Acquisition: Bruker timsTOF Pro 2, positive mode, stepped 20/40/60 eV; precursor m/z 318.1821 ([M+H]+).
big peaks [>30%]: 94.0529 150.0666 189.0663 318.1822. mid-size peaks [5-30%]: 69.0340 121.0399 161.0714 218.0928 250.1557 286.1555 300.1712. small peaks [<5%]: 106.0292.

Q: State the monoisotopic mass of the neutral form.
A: 317.1739
Q: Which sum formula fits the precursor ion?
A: C17H24N3O3+
Q: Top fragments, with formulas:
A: 250.1557 C13H20N3O2+; 218.0928 C11H12N3O2+; 189.0663 C10H9N2O2+; 150.0666 C7H8N3O+; 94.0529 C5H6N2+
Q: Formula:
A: C17H23N3O3
Q: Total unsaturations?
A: 8
Q: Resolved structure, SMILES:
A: O=C(Nc1cc(C(=O)N2CC(C)(CCOC)C2)ccn1)C1CC1
